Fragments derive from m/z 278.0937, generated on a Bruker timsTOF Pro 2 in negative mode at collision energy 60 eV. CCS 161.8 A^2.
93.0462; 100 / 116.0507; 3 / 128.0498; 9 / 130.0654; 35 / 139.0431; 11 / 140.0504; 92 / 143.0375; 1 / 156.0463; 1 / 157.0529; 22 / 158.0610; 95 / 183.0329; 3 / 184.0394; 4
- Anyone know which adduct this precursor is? [M-H]-
- Molecular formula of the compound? C16H13N3O2
- Major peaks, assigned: 158.0610 C10H8NO-, 157.0529 C10H7NO-, 140.0504 C10H6N-, 130.0654 C9H8N-, 93.0462 C5H5N2-
- Enter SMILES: Cc1c(C(=O)Nc2ccncc2)c(O)nc2ccccc12
